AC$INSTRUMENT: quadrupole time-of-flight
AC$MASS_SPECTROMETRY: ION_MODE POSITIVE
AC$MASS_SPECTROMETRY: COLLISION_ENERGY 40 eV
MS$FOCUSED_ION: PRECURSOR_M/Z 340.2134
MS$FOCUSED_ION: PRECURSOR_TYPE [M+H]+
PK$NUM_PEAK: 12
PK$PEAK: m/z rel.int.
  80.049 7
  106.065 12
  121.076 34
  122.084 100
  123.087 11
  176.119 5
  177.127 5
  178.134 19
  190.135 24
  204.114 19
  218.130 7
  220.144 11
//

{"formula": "C19H25N5O", "smiles": "CC(NCC(=O)Nc1ccc(N2CCCCC2)nc1)c1ccncc1"}
